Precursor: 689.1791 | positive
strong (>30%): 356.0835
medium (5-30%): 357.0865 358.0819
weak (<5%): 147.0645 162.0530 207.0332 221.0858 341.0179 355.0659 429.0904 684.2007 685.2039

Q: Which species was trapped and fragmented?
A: [2M+Na]+
Q: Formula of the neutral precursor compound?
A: C16H16FN3O2S
Q: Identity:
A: N-[5-(3-fluorophenyl)-1,3-thiazol-2-yl]-1-methyl-2-oxopiperidine-4-carboxamide
Q: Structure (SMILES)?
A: CN1CCC(C(=O)Nc2ncc(-c3cccc(F)c3)s2)CC1=O
Q: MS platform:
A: Bruker timsTOF Pro 2
Q: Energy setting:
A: stepped 20/40/60 eV
Q: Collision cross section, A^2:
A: 240.3
